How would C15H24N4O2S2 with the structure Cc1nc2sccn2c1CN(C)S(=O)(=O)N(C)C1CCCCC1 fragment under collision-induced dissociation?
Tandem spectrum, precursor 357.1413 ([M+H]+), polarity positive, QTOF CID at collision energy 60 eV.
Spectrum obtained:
111.014 35
125.017 59
137.017 232
139.033 211
151.033 560
152.041 999
166.044 173
180.060 406
182.075 35
Collision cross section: 180.9
